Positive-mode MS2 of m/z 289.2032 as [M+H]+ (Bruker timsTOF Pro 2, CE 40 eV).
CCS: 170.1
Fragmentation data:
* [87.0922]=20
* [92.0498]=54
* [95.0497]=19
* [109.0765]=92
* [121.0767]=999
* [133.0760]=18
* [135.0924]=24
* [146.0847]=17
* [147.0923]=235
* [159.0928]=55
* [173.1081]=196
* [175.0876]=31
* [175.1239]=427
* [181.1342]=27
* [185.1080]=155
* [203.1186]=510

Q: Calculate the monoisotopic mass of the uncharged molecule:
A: 288.1950
Q: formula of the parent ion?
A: C16H25N4O+
Q: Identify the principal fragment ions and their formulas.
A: 203.1186 C12H15N2O+, 185.1080 C12H13N2+, 175.1239 C11H15N2+, 173.1081 C11H13N2+, 159.0928 C10H11N2+, 147.0923 C9H11N2+, 121.0767 C7H9N2+, 109.0765 C6H9N2+
Q: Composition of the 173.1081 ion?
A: C11H13N2+
Q: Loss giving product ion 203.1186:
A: C4H10N2
Q: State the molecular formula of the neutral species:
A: C16H24N4O
Q: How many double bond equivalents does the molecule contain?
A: 7
Q: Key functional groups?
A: amide; primary amine; pyridine; piperidine; pyrrolidine
Q: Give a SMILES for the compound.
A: Cc1ccc(N2CCC(C(=O)N3CCC(N)C3)CC2)nc1
